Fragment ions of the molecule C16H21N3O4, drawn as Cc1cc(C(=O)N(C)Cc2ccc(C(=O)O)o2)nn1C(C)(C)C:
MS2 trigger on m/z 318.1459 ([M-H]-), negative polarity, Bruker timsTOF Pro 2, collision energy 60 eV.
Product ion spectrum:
+++ >30%: m/z 80.051 [C5H6N-], 81.047 [C4H5N2-], 110.061 [C6H8NO-], 121.078 [C7H9N2-], 137.109 [C8H13N2-]
++ 5-30%: m/z 94.030 [C5H4NO-], 120.046 [C7H6NO-], 138.066 [C6H8N3O-]
